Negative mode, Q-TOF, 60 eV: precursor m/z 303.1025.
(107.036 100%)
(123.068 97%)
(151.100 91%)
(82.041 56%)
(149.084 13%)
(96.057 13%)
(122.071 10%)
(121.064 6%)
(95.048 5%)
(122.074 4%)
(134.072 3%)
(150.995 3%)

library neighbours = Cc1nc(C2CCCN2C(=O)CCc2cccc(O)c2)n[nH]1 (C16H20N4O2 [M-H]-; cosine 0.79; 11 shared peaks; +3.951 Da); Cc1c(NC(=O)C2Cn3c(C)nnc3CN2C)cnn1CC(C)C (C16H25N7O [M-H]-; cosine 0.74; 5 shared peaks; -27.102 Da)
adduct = [M-H]-
formula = C15H17ClN4O
fragments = 123.068 C5H7N4-, 107.036 C4H3N4-, 82.041 C3H4N3-
smiles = Cc1nc(C2CCCN2C(=O)Cc2ccc(Cl)cc2)n[nH]1
